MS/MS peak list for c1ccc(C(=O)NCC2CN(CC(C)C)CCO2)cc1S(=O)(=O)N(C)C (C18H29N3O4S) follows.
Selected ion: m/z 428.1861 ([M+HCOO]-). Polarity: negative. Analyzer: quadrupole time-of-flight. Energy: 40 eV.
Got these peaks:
MAJOR [>30%]: 108.0128 [C2H6NO2S-] 184.0446 [C8H10NO2S-] 382.1822 [C18H28N3O4S-] | MODERATE [5-30%]: 141.0005 [C6H5O2S-] 339.1473 383.1933 [C18H29N3O4S-]
